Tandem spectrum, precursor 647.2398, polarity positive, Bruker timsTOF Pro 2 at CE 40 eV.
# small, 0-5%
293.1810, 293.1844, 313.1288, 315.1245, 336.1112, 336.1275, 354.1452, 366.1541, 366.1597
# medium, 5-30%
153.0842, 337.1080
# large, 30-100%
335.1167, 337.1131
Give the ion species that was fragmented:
[2M+Na]+
Which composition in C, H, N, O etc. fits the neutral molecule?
C15H21ClN2O3
What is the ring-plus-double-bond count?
6
